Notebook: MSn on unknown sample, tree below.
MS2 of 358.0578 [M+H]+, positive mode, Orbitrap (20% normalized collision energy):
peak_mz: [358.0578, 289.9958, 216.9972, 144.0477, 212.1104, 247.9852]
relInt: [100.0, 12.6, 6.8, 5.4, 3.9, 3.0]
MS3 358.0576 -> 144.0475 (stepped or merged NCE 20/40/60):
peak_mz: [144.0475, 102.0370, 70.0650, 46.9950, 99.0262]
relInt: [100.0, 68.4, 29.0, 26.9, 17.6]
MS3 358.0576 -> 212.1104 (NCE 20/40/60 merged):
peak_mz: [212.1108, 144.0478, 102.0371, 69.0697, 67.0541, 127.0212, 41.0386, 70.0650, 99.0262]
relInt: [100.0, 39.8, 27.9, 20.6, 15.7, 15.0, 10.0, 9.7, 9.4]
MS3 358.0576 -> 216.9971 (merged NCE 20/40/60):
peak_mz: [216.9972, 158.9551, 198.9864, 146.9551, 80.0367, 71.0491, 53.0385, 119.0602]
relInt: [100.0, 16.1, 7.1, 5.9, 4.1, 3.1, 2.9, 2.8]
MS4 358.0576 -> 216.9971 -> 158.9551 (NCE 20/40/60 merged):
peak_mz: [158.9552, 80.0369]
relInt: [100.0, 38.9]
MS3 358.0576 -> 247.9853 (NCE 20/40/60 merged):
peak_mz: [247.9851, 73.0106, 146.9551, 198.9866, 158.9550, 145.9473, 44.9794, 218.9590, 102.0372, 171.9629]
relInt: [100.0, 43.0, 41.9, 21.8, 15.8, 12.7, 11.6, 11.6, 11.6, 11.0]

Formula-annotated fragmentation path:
C14H21BrN3OS+ -(C8H11BrN2)-> C6H10NOS+
C14H21BrN3OS+ -(C3H3BrN2)-> C11H18NOS+
C14H21BrN3OS+ -(C7H10O)-> C7H11BrN3S+
{"formula": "C14H20BrN3OS", "smiles": "O=C(CSC1CCCC1)N1CC(Cn2cc(Br)cn2)C1"}
